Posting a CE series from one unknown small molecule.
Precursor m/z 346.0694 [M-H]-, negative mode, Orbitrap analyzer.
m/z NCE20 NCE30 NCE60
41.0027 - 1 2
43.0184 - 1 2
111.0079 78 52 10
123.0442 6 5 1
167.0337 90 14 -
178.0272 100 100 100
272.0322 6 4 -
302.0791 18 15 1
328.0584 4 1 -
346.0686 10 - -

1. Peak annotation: 302.0791 C14H12F4NO2-, 111.0079 C5H3O3-
2. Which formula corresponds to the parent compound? C15H13F4NO4
3. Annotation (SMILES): O=C(O)C1C2CCC(O2)C1C(=O)Nc1ccc(F)c(C(F)(F)F)c1
